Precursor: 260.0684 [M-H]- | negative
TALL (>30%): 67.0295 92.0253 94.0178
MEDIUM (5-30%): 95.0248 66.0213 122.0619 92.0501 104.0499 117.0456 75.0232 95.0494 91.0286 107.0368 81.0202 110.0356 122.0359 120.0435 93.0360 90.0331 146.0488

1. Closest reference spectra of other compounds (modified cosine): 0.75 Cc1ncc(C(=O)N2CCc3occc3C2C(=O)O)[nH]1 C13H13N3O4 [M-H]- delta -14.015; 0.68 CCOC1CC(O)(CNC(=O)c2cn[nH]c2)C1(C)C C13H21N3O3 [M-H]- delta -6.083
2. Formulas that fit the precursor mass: C6H17Cl2N5O2 (-1.0 ppm), C12H11N3O4 (+2.8 ppm), C10H13F2N3OS (+3.6 ppm), C13H12FN3S (+8.0 ppm); 26 CHNOPSFCl formulas within 10 ppm
3. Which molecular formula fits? C12H11N3O4
4. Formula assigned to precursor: C12H10N3O4-
5. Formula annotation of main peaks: 122.0619 C7H8NO-, 104.0499 C7H6N-, 95.0248 C4H3N2O-, 94.0178 C4H2N2O-, 92.0501 C6H6N-, 92.0253 C4H2N3-, 75.0232 C6H3-, 67.0295 C3H3N2-
6. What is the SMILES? O=C(O)C1c2ccoc2CCN1C(=O)c1cnc[nH]1
7. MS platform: Bruker timsTOF Pro 2
8. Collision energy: 60 eV
9. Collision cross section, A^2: 155.2
